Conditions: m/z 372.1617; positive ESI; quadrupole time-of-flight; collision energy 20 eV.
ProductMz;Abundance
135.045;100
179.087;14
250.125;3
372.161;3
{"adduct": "[M+H]+", "neutral_mass": "371.1533", "candidate_formulas": "C21H22FNO4 (+3.1 ppm), C19H24F3NOS (+3.6 ppm), C8H22ClF4N9O (-7.5 ppm), C17H24F2N3O2P (-8.1 ppm); 76 CHNOPSFCl formulas within 10 ppm", "formula": "C21H22FNO4", "precursor_ion": "C21H23FNO4+", "fragments": "179.087 C11H12FO+", "smiles": "CN(Cc1ccc2c(c1)OCO2)C(=O)C1(c2ccc(F)cc2)CCOCC1"}
